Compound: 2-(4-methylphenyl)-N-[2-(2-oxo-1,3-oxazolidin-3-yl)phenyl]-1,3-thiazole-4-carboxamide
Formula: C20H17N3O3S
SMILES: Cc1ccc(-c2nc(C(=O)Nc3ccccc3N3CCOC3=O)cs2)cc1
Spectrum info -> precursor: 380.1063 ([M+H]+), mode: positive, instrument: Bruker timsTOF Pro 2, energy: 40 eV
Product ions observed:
mz:202.033 ab:100
mz:174.038 ab:29
mz:130.066 ab:8
mz:318.107 ab:7
mz:220.044 ab:4
mz:161.071 ab:3
mz:147.027 ab:2
CCS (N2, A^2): 188.2
